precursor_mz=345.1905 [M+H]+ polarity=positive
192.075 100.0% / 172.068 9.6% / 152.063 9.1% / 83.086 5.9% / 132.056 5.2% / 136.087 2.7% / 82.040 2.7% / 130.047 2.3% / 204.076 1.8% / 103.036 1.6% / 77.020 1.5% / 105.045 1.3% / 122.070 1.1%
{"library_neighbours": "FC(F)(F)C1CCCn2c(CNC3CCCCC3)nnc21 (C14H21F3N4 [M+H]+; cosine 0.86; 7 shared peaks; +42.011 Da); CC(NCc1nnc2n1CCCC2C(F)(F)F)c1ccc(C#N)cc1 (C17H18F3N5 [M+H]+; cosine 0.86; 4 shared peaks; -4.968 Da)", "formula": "C16H23F3N4O", "smiles": "CN(Cc1nnc2n1CC(C(F)(F)F)CC2)C(=O)C(C)(C)C1CC1", "instrument": "Bruker timsTOF Pro 2", "collision_energy": "60 eV", "ccs": "177.3"}
